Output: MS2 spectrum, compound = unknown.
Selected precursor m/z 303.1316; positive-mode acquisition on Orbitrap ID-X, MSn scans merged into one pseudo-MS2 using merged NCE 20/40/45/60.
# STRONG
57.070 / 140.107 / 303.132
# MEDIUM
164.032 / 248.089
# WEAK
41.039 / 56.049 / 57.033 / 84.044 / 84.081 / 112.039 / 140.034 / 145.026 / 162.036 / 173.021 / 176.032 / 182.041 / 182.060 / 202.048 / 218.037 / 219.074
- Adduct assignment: [M+H]+
- Interpret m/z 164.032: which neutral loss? C8H13NO
- What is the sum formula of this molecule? C14H17F3N2O2
- Key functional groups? amide; pyridine; trifluoromethyl
- Give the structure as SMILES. CC(C)(C)C(=O)N1CC(Oc2ccnc(C(F)(F)F)c2)C1
